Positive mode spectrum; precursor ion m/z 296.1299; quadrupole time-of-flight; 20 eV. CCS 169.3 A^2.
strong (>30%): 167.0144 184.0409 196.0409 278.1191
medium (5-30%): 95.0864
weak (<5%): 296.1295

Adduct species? [M+H]+
Neutral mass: 295.1220
Give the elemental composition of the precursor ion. C15H19FNO4+
Can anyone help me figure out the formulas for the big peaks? 278.1191 C15H17FNO3+; 196.0409 C9H7FNO3+; 184.0409 C8H7FNO3+; 167.0144 C8H4FO3+; 95.0864 C7H11+
Calculated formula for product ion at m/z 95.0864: C7H11+
NEUTRAL_LOSSES: H2O (water) to 278.1191
What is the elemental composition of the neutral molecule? C15H18FNO4
Count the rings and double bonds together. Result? 7
Q: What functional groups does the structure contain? carboxylic acid, amide, alcohol, benzene ring, aryl fluoride
Structure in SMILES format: O=C(O)c1ccc(C(=O)NCC2CCCCC2O)c(F)c1
